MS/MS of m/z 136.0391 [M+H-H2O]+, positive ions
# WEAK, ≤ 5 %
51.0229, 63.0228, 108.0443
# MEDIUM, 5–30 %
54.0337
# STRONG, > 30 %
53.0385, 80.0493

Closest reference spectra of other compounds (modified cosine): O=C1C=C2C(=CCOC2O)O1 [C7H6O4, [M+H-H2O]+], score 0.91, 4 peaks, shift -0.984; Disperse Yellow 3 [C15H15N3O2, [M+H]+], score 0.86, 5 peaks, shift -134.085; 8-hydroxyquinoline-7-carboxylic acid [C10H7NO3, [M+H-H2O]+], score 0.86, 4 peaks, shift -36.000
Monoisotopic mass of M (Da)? 153.0426
Possible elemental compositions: C5H9F2NS (+0.1 ppm), C7H7NO3 (-1.3 ppm)
Predicted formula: C7H7NO3
Peak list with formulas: 80.0493 C5H6N+
What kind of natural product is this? Amino acids and Peptides > Small peptides
Groups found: carboxylic acid; phenol; aniline nitrogen; benzene ring
Structural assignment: Nc1c(O)cccc1C(=O)O
Q: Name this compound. 2-Amino-3-hydroxybenzoic acid
What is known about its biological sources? Homo sapiens, Streptomyces chartreusis, Streptomyces antibioticus
Instrument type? Orbitrap ID-X
Collision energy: NCE 60
